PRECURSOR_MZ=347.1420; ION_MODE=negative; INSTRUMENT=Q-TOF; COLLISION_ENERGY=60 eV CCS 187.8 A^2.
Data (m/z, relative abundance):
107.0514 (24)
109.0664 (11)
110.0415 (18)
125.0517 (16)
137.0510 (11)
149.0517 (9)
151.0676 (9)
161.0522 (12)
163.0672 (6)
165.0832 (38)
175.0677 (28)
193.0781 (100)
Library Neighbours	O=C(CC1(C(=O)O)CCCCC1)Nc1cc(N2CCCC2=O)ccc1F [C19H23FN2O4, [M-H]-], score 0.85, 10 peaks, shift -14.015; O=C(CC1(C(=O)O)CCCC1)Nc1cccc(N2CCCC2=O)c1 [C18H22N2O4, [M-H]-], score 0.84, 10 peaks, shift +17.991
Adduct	[M-H]-
Neutral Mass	348.1485
Formula	C18H21FN2O4
Fragments	193.0781 C10H10FN2O-, 175.0677 C10H8FN2-, 165.0832 C9H10FN2-, 161.0522 C9H6FN2-, 137.0510 C7H6FN2-, 125.0517 C6H6FN2-, 110.0415 C6H5FN-, 109.0664 C7H9O-
Rdbe	9
Smiles	O=C(CC1(C(=O)O)CCCC1)Nc1cc(N2CCCC2=O)ccc1F
